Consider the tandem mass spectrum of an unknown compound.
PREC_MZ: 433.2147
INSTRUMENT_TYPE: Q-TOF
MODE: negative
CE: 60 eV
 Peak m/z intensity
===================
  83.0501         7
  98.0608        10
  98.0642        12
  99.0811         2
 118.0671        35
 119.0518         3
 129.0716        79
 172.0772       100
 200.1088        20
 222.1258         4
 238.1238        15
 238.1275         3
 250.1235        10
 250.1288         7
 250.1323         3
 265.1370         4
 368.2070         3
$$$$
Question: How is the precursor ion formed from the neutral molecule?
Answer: [M+HCOO]-
Question: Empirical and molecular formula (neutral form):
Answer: C22H29FN2O3
Question: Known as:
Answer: N-{[1-(7,8-dihydronaphthalene-2-carbonyl)-4-hydroxypiperidin-4-yl]methyl}-2-fluoro-3-methylbutanamide
Question: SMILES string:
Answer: CC(C)C(F)C(=O)NCC1(O)CCN(C(=O)c2ccc3c(c2)CCC=C3)CC1
